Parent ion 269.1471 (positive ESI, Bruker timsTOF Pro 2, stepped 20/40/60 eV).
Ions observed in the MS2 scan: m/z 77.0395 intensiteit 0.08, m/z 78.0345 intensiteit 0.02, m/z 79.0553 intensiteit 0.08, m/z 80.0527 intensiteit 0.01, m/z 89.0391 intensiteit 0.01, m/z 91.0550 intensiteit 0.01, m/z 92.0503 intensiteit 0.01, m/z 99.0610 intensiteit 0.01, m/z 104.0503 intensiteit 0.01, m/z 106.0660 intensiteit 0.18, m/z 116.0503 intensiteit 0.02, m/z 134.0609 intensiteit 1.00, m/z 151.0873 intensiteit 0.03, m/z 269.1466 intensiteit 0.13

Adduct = [M+H]+
Formula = C14H18F2N2O
Groups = amide; secondary amine; benzene ring
Smiles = C1C(C(C)NCc2cccc(C(N)=O)c2)CC1(F)F
